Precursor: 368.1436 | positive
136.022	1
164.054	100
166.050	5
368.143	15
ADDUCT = [M+H]+
NEUTRAL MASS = 367.1354
FORMULA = C20H21N3O2S
FRAGMENTS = 164.054 C9H10NS+
SMILES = CC(=O)N1CCc2cc(NC(=O)CN3CCSc4ccccc43)ccc21
INSTRUMENT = Bruker timsTOF Pro 2
COLLISION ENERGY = 20 eV
CCS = 191.3
